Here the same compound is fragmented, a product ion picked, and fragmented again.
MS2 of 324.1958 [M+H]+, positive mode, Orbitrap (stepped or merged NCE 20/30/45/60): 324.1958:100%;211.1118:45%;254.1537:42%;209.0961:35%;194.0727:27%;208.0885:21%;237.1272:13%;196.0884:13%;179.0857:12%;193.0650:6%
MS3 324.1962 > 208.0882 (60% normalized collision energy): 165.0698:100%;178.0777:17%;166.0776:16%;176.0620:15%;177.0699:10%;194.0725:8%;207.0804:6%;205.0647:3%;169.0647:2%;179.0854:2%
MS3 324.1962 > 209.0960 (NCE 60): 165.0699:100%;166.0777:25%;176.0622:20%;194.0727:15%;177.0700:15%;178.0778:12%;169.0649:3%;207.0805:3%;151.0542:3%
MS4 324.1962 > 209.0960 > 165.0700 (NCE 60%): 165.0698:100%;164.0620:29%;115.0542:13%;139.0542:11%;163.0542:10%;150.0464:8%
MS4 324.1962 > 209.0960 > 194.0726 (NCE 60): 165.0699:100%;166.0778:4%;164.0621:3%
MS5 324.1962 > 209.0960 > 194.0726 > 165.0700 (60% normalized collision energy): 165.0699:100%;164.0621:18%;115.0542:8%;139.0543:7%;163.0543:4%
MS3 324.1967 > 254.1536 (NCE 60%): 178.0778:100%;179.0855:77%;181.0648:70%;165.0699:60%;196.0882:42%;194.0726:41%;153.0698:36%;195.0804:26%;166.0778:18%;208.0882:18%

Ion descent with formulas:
C21H26NO2+ -(C6H14NO)-> C15H12O+
C21H26NO2+ -(C6H13NO)-> C15H13O+ -(C2H4O)-> C13H9+
C21H26NO2+ -(C6H13NO)-> C15H13O+ -(CH3)-> C14H10O+ -(CHO)-> C13H9+
C21H26NO2+ -(C4H6O)-> C17H20NO+
FORMULA: C21H25NO2
SMILES: c1cc(-c2ccc(OC)cc2)c2c(c1)C(C)N(C(=O)CCC)CC2
NAME: 1-[5-(4-METHOXYPHENYL)-1-METHYL-1,2,3,4-TETRAHYDROISOQUINOLIN-2-YL]BUTAN-1-ONE
